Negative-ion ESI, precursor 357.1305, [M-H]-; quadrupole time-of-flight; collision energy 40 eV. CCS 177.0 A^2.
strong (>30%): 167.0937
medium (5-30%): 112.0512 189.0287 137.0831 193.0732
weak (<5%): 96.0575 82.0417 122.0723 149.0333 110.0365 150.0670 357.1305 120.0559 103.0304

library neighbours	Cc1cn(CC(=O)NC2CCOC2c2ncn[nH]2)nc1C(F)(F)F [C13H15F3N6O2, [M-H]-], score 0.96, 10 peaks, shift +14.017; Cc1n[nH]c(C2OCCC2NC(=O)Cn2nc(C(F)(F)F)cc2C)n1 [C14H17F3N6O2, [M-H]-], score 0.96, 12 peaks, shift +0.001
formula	C14H17F3N6O2
fragments	193.0732 C8H9N4O2-; 189.0287 C7H4F3N2O-; 167.0937 C7H11N4O-; 137.0831 C6H9N4-; 112.0512 C4H6N3O-
smiles	Cc1n[nH]c(C2OCCC2NC(=O)Cn2cc(C)c(C(F)(F)F)n2)n1
